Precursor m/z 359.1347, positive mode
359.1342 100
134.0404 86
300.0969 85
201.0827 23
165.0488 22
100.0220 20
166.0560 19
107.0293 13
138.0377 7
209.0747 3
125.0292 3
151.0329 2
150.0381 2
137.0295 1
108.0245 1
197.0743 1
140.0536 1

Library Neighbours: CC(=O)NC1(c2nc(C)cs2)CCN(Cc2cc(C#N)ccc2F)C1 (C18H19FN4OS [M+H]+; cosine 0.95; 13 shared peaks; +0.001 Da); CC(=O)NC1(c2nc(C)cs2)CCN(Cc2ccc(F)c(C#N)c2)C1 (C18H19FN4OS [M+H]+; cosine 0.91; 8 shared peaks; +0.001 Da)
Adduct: [M+H]+
Formula: C18H19FN4OS
Fragments: 300.0969 C16H15FN3S+, 201.0827 C12H10FN2+, 134.0404 C8H5FN+
Name: N-{1-[(4-cyano-2-fluorophenyl)methyl]-3-(4-methyl-1,3-thiazol-2-yl)pyrrolidin-3-yl}acetamide
Smiles: CC(=O)NC1(c2nc(C)cs2)CCN(Cc2ccc(C#N)cc2F)C1
Instrument: Bruker timsTOF Pro 2
Collision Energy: 20/40/60 eV combined
Ccs: 186.2
